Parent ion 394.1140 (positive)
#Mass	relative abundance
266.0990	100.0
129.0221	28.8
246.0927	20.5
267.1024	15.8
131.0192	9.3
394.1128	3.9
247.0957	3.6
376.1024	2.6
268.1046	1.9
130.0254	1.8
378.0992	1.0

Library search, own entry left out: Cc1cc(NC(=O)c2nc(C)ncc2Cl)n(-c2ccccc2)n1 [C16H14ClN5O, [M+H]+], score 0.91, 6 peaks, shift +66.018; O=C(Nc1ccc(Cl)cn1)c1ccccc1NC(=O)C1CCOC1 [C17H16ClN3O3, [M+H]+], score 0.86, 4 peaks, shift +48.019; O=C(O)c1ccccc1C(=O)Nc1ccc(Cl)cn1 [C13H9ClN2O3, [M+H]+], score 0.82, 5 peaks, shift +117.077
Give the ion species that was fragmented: [M+H]+
Which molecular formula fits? C19H18ClF2N3O2
Output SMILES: O=C(Nc1ccc(Cl)cn1)c1ccccc1NC(=O)C1CCC(F)(F)CC1
Instrument: Bruker timsTOF Pro 2
Energy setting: 20 eV
CCS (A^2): 189.4
